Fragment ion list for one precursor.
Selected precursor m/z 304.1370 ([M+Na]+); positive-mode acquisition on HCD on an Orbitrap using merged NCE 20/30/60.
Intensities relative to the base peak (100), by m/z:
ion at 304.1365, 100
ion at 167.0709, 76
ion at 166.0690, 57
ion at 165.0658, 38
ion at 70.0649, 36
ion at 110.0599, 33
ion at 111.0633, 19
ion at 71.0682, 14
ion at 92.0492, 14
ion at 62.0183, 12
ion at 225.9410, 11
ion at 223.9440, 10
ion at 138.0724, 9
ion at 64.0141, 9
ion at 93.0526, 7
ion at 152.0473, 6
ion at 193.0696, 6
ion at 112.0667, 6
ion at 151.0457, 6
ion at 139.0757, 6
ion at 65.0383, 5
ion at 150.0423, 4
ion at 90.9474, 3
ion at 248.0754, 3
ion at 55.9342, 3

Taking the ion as [M+Na]+, the neutral mass is 304.1370 - 22.9892 = 281.1478 Da.
At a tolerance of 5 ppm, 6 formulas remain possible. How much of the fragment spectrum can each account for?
C7H20ClN9O -0.6 ppm, 42%
C12H22ClF2N3 +2.7 ppm, 20%
C10H21F2N5S -2.8 ppm, 31%
C12H19N5O3 -3.6 ppm, 58%
Note: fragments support C12H19N5O3 best. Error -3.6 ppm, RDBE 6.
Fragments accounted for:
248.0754 C8H11N5NaO3+, loss of butene (C4H8)
110.0599 C6H8NO+, loss of C6H11N4NaO2
92.0492 C6H6N+, loss of C6H13N4NaO3
70.0649 C4H8N+, loss of C8H11N4NaO3
65.0383 C5H5+, loss of C7H14N5NaO3
Compound: CC(C)(C)n1nnc(C(=O)N2CCCCC2C(=O)O)n1; Formula: C12H19N5O3
